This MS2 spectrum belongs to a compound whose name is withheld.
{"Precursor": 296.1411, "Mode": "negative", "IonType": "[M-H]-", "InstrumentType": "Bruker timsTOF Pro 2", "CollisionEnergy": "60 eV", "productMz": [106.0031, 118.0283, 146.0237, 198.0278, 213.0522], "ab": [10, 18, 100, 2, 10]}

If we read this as [M-H]-, the neutral should be 296.1411 + 1.0073 = 297.1484 Da.
Taking C17H19N3O2 from the 21 candidates at 10 ppm (+2.2 ppm error, RDBE 10).
With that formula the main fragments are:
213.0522 C11H7N3O2-, loss of C6H11
106.0031 C4N3O-, loss of C13H18O
Parts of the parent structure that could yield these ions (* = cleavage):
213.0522 *Nc1oc(-c2ccc(OC)cc2)nc1C#N
106.0031 *Nc1oc(*)nc1C#N
ID: COc1ccc(-c2nc(C#N)c(NC3CCCCC3)o2)cc1  FORMULA: C17H19N3O2
